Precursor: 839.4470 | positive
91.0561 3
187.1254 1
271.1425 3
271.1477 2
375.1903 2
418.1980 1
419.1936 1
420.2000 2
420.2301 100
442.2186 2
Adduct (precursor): [2M+H]+. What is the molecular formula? C25H29N3O3. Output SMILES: CCOC(=O)C(NC(=O)c1cccc(C)c1C)c1c(C)nn(Cc2ccccc2)c1C. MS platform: Bruker timsTOF Pro 2. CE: stepped 20/40/60 eV. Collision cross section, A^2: 283.8.
